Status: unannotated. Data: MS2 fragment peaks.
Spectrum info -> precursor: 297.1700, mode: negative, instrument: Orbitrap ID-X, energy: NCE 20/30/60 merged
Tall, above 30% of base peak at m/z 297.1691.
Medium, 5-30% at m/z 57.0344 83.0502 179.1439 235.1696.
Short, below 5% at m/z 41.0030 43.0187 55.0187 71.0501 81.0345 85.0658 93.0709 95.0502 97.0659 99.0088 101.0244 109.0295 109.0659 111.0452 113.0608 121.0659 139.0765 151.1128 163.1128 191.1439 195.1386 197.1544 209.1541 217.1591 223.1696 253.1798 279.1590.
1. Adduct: [M-H]-
2. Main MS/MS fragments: 235.1696 C15H23O2-, 179.1439 C12H19O-, 83.0502 C5H7O-
3. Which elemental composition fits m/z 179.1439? C12H19O-
4. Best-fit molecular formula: C16H26O5
5. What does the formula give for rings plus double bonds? 4
6. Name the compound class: Fatty Acyls / Fatty acids and conjugates
7. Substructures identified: carboxylic acid; alcohol
8. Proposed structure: OC1CC(C=CCCCC(C)O)C(C(O)C=CC(=O)O)C1
9. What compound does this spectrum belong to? 4-Epi-7-epi-brefeldin A seco-acid
10. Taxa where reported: Penicillium dodgei
